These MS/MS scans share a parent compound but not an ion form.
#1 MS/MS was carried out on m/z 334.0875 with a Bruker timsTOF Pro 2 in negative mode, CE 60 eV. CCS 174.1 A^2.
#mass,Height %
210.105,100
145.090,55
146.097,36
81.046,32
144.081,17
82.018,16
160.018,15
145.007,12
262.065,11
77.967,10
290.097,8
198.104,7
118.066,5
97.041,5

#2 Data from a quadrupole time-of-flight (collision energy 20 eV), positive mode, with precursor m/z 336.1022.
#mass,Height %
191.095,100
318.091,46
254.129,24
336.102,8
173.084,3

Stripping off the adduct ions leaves 335.0948 from 334.0875 as [M-H]-; 335.0949 from 336.1022 as [M+H]+.
{"formula": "C15H17N3O4S", "fragments": "from the [M-H]- precursor, 160.018 C4H6N3O2S-; 146.097 C10H12N-; 145.090 C10H11N-; 144.081 C10H10N-; 81.046 C4H5N2-", "smiles": "Cn1nccc1S(=O)(=O)Nc1cc2c(cc1C(=O)O)CCCC2"}
